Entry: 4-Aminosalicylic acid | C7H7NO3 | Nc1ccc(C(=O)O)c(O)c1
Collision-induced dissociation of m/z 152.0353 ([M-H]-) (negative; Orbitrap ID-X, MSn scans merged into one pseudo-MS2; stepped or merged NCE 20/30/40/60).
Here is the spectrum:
WEAK:
41.003, 41.998, 67.019
MEDIUM:
40.019, 66.035, 152.035 [C7H6NO3-]
STRONG:
108.045 [C6H6NO-]
